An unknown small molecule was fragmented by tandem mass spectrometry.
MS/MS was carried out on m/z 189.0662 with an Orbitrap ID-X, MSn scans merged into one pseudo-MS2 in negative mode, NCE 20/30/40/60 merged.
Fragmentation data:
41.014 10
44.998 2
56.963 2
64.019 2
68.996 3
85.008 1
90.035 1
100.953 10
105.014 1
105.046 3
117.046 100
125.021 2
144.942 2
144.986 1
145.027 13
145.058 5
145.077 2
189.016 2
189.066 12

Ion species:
[M-H]-
Monoisotopic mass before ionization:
190.0742
Molecular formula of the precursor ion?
C10H9N2O2-
Annotate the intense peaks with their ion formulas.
117.046 C7H5N2-
Which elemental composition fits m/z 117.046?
C7H5N2-
Lost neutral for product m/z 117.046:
C3H4O2
Q: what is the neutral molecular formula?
C10H10N2O2
Double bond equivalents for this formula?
7
Which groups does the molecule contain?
carboxylic acid, benzene ring, imidazole
Structure, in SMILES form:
CC(C(=O)O)n1cnc2ccccc21
